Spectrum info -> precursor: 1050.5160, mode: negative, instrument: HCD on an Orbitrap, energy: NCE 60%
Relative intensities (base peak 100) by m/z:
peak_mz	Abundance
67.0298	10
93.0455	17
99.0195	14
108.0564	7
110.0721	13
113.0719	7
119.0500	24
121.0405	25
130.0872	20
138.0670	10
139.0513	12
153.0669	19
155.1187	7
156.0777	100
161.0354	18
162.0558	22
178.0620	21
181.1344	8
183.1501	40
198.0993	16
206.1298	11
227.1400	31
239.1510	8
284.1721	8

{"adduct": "[M-H]-", "formula": "C52H69N13O11", "smiles": "CCC(C)C(NC(=O)C1CCCN1C(=O)C(Cc1cnc[nH]1)NC(=O)C(CCCCNC(=O)C(CCCN=C(N)N)NC(=O)OCc1ccccc1)NC(=O)C(Cc1ccc(O)cc1)NC(=O)c1cccnc1)C(=O)O"}
